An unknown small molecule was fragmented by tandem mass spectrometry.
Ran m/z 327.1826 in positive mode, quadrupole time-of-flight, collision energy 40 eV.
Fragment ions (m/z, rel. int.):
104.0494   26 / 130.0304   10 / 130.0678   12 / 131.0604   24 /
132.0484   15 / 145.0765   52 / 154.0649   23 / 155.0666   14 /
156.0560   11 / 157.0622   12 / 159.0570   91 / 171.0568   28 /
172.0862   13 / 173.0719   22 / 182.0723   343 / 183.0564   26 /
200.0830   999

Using [M+H]+, the arithmetic 327.1826 - 1.0073 gives 326.1753 Da for M.
10 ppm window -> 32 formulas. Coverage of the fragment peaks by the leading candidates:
C16H27N2O3P -1.9 ppm, 85%
C17H27ClN2O2 -2.4 ppm, 81%
C9H24FN8O2P +2.9 ppm, 92%
C18H22N4O2 +3.2 ppm, 97%
C10H26N6O4S +5.2 ppm, 85%
C18H22N4O2 explains the most fragment signal, so it is taken as the formula (+3.2 ppm, 10 rings plus double bonds).
Taking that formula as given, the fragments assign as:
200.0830 C11H10N3O+, loss of C7H13NO
182.0723 C11H8N3+, loss of C7H15NO2
145.0765 C9H9N2+, loss of C9H14N2O2
Substructure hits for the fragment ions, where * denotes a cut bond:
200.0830 *C(=O)Nc1cn(C)nc1-c1ccccc1
145.0765 *c1cn(*)nc1-c1ccccc1
Final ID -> Cn1cc(NC(=O)N2CCOC3(CCC3)C2)c(-c2ccccc2)n1 | C18H22N4O2
